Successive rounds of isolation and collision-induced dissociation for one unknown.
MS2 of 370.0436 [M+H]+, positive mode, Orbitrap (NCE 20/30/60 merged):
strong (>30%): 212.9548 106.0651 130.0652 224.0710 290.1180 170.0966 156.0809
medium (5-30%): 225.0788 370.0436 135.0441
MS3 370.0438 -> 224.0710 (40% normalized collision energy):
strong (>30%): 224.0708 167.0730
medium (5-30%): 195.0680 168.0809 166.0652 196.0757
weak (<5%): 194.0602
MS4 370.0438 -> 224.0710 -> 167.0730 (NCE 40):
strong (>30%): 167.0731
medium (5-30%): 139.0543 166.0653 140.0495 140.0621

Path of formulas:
C19H17BrNO2+ -(C5H7Br)-> C14H10NO2+ -(C2HO2)-> C12H9N+
formula	C19H16BrNO2
class	Organoheterocyclic compounds > Quinolines and derivatives > Hydroquinolines
smiles	Brc1cc2c(cc1C1Nc3ccccc3C3C=CCC31)OCO2
